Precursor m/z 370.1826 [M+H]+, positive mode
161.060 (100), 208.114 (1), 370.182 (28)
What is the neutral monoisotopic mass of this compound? 369.1740. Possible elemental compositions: C17H28ClN5S (-0.2 ppm), C22H24FNO3 (+3.5 ppm), C11H24FN7O6 (-5.1 ppm); 56 CHNOPSFCl formulas within 10 ppm. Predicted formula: C22H24FNO3. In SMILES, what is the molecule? COc1ccc2oc(CN3CCC(CO)(Cc4ccc(F)cc4)C3)cc2c1. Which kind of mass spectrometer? Bruker timsTOF Pro 2. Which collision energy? 20 eV. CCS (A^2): 190.1.
